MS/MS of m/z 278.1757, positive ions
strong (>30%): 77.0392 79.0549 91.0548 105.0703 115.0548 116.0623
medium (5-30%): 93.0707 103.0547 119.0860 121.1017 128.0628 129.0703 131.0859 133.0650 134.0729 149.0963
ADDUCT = [M+H]+
NEUTRAL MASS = 277.1678
CANDIDATE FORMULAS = C13H24FNO4 (-1.9 ppm), C16H23NO3 (+2.3 ppm), C13H27NO3S (-9.9 ppm); 9 CHNOPSFCl formulas within 10 ppm
FORMULA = C16H23NO3
PRECURSOR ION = C16H24NO3+
FRAGMENTS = 134.0729 C9H10O+; 116.0623 C9H8+; 115.0548 C9H7+; 105.0703 C8H9+; 103.0547 C8H7+; 91.0548 C7H7+; 79.0549 C6H7+; 77.0392 C6H5+
SMILES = Cc1cc(CCNC(=O)CC2(O)CCC2)cc(C)c1O
INSTRUMENT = Bruker timsTOF Pro 2
COLLISION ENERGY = 60 eV
CCS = 169.2
